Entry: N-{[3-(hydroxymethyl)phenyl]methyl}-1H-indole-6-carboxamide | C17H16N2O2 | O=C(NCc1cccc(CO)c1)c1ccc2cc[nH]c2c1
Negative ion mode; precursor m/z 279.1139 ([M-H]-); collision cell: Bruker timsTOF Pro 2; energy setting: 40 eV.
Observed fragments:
x=279.114 y=72, x=277.099 y=39, x=249.104 y=96, x=141.046 y=40, x=117.046 y=35, x=116.051 y=999, x=115.043 y=320, x=114.035 y=45
CCS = 163.8
